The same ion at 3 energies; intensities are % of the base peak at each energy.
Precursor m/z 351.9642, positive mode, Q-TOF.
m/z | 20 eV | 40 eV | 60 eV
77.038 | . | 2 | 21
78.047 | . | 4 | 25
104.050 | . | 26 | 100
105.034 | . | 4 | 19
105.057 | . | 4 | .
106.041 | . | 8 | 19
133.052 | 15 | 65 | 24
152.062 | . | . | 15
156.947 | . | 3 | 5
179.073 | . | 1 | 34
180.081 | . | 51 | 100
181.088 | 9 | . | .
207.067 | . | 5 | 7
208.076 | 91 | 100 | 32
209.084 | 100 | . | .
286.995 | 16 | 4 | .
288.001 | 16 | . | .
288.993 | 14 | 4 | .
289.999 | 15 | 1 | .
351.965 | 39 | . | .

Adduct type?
[M+H-CH3OH]+
Major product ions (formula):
133.052 C8H7NO+; 106.041 C7H6O+; 105.034 C7H5O+; 104.050 C7H6N+; 78.047 C6H6+; 77.038 C6H5+
Deduce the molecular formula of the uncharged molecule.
C15H14BrNO4S
Structure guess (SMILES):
COC(=O)c1cc(C)ccc1NS(=O)(=O)c1cccc(Br)c1
